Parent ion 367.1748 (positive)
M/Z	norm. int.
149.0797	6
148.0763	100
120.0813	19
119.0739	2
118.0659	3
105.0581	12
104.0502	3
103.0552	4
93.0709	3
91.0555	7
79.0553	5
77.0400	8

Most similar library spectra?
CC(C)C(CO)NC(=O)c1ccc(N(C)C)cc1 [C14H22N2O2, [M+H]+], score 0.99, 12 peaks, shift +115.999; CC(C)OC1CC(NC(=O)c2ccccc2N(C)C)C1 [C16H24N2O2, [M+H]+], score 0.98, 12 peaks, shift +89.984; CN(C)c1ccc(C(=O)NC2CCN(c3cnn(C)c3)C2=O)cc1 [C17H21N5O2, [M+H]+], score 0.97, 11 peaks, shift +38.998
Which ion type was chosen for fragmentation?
[M+H]+
Which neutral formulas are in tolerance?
C18H21F3N4O (+2.1 ppm), C8H22F4N10S (-2.9 ppm), C18H24F2N4S (-4.0 ppm), C21H20F2N4 (+5.2 ppm), C15H27F5O2S (+6.4 ppm); 68 CHNOPSFCl formulas within 10 ppm
State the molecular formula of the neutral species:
C18H21F3N4O
Which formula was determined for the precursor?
C18H22F3N4O+
Calculate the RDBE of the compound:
9
Candidate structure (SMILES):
CN(C)c1ccc(C(=O)N2CCCC(c3ncc(C(F)(F)F)[nH]3)C2)cc1
Which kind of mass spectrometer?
Bruker timsTOF Pro 2
Which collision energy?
60 eV
CCS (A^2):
184.5
